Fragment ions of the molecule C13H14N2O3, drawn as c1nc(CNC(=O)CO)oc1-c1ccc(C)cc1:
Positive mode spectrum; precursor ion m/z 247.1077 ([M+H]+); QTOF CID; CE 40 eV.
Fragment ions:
117.070 100
115.054 22
119.050 14
91.054 13 C7H7+
172.076 3 C11H10NO+
